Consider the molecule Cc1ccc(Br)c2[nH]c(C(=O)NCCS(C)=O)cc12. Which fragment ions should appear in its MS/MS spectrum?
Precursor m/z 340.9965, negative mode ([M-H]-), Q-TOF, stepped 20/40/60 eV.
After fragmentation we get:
> 78.919 651;
> 207.977 298;
> 250.983 483;
> 276.998 999;
> 325.973 192;
> 340.997 802
Ion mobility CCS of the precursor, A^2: 171.6
